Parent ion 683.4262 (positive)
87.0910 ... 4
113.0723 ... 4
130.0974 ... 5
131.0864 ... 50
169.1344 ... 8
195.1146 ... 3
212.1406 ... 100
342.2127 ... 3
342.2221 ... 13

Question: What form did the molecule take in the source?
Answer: [2M+H]+
Question: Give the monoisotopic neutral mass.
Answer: 341.2103
Question: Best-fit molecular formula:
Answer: C20H27N3O2
Question: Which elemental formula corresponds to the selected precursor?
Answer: C40H55N6O4+
Question: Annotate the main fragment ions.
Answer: 212.1406 C10H18N3O2+; 169.1344 C9H17N2O+; 131.0864 C10H11+; 130.0974 C5H12N3O+; 87.0910 C4H11N2+
Question: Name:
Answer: 4-cyclobutanecarbonyl-N-(2-methyl-2,3-dihydro-1H-inden-1-yl)piperazine-1-carboxamide
Question: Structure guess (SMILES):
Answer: CC1Cc2ccccc2C1NC(=O)N1CCN(C(=O)C2CCC2)CC1
Question: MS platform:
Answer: Bruker timsTOF Pro 2
Question: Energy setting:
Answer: 20/40/60 eV combined
Question: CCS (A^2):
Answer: 267.9
